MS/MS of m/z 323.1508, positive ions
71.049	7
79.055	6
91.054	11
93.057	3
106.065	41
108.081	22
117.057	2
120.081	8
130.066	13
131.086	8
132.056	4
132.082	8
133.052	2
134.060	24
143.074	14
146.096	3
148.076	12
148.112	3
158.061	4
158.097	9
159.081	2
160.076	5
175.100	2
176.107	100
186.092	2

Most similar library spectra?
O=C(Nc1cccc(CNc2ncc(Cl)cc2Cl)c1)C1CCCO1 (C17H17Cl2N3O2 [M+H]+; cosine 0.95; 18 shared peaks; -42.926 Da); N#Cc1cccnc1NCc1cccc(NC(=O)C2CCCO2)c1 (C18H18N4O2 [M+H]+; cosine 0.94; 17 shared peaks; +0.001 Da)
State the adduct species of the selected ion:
[M+H]+
Which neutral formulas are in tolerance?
C12H23ClF4N2O (+0.1 ppm), C18H18N4O2 (+1.7 ppm), C11H23FN6S2 (+7.9 ppm), C15H28ClO3P (-9.1 ppm), C16H28Cl2O2 (-9.7 ppm); 39 CHNOPSFCl formulas within 10 ppm
State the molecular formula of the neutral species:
C18H18N4O2
Characteristic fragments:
91.054 = benzyl/tropylium
Identify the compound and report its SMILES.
N#Cc1ccc(NCc2cccc(NC(=O)C3CCCO3)c2)nc1
Instrument:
Bruker timsTOF Pro 2
Collision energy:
40 eV
CCS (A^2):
179.8
